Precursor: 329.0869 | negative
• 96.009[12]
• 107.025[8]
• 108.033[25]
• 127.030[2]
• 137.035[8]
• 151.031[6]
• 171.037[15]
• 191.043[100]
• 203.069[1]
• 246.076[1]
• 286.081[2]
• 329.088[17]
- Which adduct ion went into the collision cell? [M-H]-
- Monoisotopic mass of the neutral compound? 330.0940
- Formula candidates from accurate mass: C13H13F3N4O3 (+0.6 ppm), C11H15F5N4S (+1.3 ppm), C16H15FN4OS (-2.7 ppm), C17H21Cl2FO (-3.6 ppm); 74 CHNOPSFCl formulas within 10 ppm
- Which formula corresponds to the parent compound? C13H13F3N4O3
- Main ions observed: 151.031 C7H4FN2O-; 137.035 C6H5N2O2-; 108.033 C5H4N2O-; 107.025 C5H3N2O-
- SMILES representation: C(Oc1ccc(NC(=O)NCc2cc(C)no2)cn1)C(F)(F)F
- Instrument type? Bruker timsTOF Pro 2
- Energy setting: 20 eV
- CCS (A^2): 188.8
